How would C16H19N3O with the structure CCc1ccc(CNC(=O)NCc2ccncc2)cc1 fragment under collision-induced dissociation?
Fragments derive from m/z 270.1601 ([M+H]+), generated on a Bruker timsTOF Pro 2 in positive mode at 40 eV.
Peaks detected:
79.042  45 [C5H5N+], 80.050  159 [C5H6N+], 91.055  160 [C7H7+], 92.050  42 [C6H6N+], 93.058  282 [C6H7N+], 107.061  609 [C6H7N2+], 109.076  36 [C6H9N2+], 117.071  65 [C9H9+], 119.086  382 [C9H11+], 134.049  40 [C7H6N2O+], 135.056  999 [C7H7N2O+], 151.075  50 [C7H9N3O+]
